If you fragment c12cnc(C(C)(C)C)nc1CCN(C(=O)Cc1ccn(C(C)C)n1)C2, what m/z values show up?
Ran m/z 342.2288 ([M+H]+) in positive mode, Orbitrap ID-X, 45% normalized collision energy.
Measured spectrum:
81.044 458 C4H5N2+
123.091 999 C7H11N2+
134.096 609 C9H12N+
158.096 349 C11H12N+
160.099 308 C10H12N2+
163.123 295 C10H15N2+
172.076 492
192.149 577 C11H18N3+
